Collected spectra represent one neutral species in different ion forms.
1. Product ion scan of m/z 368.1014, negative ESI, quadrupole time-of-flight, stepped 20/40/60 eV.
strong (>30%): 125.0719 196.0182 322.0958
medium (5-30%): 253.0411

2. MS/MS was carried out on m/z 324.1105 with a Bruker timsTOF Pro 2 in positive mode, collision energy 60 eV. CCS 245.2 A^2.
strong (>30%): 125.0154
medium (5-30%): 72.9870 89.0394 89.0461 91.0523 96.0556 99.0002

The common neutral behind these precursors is 323.1032 from 368.1014 as [M+HCOO]-; 323.1032 from 324.1105 as [M+H]+.
Q: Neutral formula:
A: C15H18ClN3O3
Q: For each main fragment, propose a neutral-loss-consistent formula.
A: from the [M+HCOO]- precursor, 322.0958 C15H17ClN3O3-, 125.0719 C6H9N2O-
Q: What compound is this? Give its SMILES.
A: COc1ccc(Cl)cc1CNC(=O)N1CC(=O)N(C2CC2)C1
